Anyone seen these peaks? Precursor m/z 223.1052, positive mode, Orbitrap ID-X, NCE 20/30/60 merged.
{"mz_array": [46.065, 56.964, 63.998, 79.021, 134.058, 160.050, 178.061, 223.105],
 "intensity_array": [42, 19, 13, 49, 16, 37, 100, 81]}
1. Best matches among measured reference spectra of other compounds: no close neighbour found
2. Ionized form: [M+Na]+
3. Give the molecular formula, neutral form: C9H16N2O3
4. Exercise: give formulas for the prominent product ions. 134.058 C6H9NNaO+, 46.065 C2H8N+
5. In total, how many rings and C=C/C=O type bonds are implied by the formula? 3
6. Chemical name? 1-(dimethylcarbamoyl)piperidine-4-carboxylic acid
7. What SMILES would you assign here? CN(C)C(=O)N1CCC(C(=O)O)CC1
